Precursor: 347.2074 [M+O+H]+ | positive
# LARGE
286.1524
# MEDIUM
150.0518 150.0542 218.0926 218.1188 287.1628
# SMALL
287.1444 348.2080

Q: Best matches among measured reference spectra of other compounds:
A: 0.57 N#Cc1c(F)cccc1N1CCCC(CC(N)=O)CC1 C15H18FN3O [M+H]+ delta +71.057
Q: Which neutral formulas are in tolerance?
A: C18H26N4O2 (-1.1 ppm), C11H23FN10O (+3.6 ppm), C17H31ClN2O2 (-6.7 ppm); 19 CHNOPSFCl formulas within 10 ppm
Q: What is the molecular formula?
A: C18H26N4O2
Q: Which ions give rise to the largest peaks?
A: 286.1524 C16H20N3O2+, 218.1188 C13H16NO2+, 218.0926 C11H12N3O2+
Q: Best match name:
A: N-cyclopentyl-N-[2-(dimethylamino)ethyl]-5-[(1H-pyrazol-1-yl)methyl]furan-2-carboxamide
Q: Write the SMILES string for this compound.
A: c1cc(Cn2cccn2)oc1C(=O)N(CCN(C)C)C1CCCC1
Q: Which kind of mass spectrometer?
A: Bruker timsTOF Pro 2
Q: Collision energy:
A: 20 eV
Q: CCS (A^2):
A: 181.8
